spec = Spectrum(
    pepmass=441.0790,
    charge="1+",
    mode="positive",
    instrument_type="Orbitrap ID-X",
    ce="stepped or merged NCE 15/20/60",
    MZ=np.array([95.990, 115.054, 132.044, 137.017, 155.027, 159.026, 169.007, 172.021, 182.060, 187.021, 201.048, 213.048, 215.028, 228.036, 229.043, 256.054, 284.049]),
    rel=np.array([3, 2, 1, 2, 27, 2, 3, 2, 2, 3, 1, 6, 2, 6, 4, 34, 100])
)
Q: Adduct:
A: [M+H]+
Q: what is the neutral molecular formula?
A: C21H17ClN4O3S
Q: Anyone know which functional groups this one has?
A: amide, methoxy, benzene ring, thiazole, aryl chloride
Q: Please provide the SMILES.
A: COc1ccc(Cl)cc1NC(=O)Cn1nc(-c2ccccc2)c2sc(C)nc2c1=O
